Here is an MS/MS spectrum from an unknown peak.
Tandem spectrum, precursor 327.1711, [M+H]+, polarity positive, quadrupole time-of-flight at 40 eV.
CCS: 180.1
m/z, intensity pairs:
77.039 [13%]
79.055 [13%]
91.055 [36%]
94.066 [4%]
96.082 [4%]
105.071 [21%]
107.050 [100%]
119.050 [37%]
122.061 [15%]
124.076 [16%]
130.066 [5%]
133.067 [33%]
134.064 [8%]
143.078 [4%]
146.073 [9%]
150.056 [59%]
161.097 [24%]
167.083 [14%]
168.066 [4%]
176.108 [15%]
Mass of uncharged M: 326.1630
Deduce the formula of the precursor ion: C19H23N2O3+
Which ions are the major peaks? 150.056 C8H8NO2+, 119.050 C8H7O+, 107.050 C7H7O+
Peak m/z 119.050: C8H7O+
Neutral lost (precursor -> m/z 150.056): C11H15NO
Are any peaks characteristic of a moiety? 91.055 = benzyl/tropylium
Which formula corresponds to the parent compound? C19H22N2O3
Anyone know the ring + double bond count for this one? 10
Functional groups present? amide; benzene ring
Annotated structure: O=C(NCc1ccccc1OCC1CC1)c1noc2c1CCCC2
